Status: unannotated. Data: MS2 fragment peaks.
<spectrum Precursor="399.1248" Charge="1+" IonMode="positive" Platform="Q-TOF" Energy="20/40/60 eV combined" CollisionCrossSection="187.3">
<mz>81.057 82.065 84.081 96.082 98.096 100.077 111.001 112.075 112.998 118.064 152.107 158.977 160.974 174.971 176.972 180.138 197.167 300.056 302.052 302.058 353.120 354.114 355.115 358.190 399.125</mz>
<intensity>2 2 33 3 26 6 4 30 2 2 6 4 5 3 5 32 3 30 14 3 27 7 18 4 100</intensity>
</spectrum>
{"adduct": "[M+H]+", "neutral_mass": "398.1164", "precursor_ion": "C19H25Cl2N2O3+", "fragments": "180.138 C11H18NO+; 112.075 C6H10NO+; 84.081 C5H10N+", "diagnostic_ions": "84.081 = tetrahydropyridinium (piperidine type)", "formula": "C19H24Cl2N2O3", "rdbe": "8", "groups": "carboxylic acid, lactam, tertiary amine, benzene ring, piperidine, aryl chloride", "smiles": "OC(=O)C(c1cccc(Cl)c1Cl)N1CCC(CN2CCCCC2=O)CC1", "name": "2-(2,3-dichlorophenyl)-2-{4-[(2-oxopiperidin-1-yl)methyl]piperidin-1-yl}acetic acid"}
